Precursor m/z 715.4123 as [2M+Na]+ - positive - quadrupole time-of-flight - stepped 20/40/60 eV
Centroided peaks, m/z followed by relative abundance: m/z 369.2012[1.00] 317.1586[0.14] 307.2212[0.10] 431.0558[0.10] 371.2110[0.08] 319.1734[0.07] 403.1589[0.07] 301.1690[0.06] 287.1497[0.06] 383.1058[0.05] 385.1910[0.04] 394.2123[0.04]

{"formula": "C17H26N6O2", "smiles": "C1(CNC(=O)CCn2cccn2)OCCN(CC)C1c1nccn1C"}
